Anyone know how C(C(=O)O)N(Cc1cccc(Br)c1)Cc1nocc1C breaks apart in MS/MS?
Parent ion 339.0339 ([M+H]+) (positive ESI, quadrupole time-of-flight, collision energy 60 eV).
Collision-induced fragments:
strong (>30%): 89.040 [C7H5+] 90.047 [C7H6+] 168.965 [C7H6Br+]
CCS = 168.4
